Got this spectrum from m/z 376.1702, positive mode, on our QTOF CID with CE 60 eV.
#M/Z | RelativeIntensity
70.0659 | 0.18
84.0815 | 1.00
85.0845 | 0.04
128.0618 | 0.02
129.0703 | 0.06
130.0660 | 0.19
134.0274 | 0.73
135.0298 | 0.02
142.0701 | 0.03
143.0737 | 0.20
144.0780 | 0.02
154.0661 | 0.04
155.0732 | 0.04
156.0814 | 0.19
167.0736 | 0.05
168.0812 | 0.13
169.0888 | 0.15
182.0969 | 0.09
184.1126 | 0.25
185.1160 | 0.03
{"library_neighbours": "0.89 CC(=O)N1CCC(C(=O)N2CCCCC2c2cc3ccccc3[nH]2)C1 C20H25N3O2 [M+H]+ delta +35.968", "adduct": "[M+H]+", "formula": "C19H25N3O3S", "fragments": "184.1126 C13H14N+; 156.0814 C11H10N+; 143.0737 C10H9N+; 134.0274 C4H8NO2S+; 84.0815 C5H10N+", "smiles": "O=C(CCN1CCCS1(=O)=O)N1CCCCC1c1cc2ccccc2[nH]1"}
